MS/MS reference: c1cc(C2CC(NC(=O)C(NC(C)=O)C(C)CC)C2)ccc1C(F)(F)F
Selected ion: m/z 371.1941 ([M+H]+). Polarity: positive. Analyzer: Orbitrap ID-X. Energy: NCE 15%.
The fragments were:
128.1070,1.00 <C7H14NO+>;
156.1019,0.81 <C8H14NO2+>;
216.0996,0.47 <C11H13F3N+>;
199.0729,0.13 <C11H10F3+>;
86.0964,0.08 <C5H12N+>;
179.0670,0.03 <C11H9F2+>
